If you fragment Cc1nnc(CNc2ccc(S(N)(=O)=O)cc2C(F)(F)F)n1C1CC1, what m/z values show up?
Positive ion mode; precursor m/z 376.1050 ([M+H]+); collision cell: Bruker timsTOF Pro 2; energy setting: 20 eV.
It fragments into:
peak_list = [
    (376.106, 100),
    (359.080, 6),
    (356.099, 24),
    (311.112, 25),
    (295.117, 33),
    (136.088, 45),
    (124.088, 2)
]
